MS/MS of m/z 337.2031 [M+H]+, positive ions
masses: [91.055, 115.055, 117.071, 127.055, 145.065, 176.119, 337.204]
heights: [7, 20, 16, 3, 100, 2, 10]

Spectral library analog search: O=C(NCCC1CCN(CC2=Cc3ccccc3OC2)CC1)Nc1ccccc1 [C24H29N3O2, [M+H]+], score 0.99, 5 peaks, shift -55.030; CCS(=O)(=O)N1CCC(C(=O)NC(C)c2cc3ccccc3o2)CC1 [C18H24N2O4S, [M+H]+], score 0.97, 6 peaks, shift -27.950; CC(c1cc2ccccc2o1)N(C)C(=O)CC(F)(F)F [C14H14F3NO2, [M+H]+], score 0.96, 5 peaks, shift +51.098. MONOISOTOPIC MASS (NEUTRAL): 336.1950. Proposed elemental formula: C20H24N4O. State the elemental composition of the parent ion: C20H25N4O+. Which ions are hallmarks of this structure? 91.055 = benzyl/tropylium. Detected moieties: secondary amine, benzene ring, piperidine. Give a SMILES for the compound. c1(C)ccc(N2CCCC(NCC3=Cc4ccccc4OC3)C2)nn1. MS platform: Bruker timsTOF Pro 2. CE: stepped 20/40/60 eV. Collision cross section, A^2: 175.7.
